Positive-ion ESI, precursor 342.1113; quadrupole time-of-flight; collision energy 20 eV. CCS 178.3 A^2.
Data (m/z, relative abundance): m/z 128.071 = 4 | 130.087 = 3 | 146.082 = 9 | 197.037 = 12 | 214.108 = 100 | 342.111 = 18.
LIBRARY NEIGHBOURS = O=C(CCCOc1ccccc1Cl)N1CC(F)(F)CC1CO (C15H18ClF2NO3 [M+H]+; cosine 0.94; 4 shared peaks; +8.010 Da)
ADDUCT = [M+H]+
CANDIDATE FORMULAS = C12H21F2N3O2S2 (-0.9 ppm), C16H20ClNO5 (+3.0 ppm), C12H18F3N3O3S (+5.6 ppm); 73 CHNOPSFCl formulas within 10 ppm
FORMULA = C16H20ClNO5
FRAGMENTS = 214.108 C10H16NO4+, 197.037 C10H10ClO2+, 146.082 C6H12NO3+
GROUPS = carboxylic acid, amide, benzene ring, morpholine, aryl chloride
SMILES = O=C(O)CC1CN(C(=O)CCCOc2ccccc2Cl)CCO1
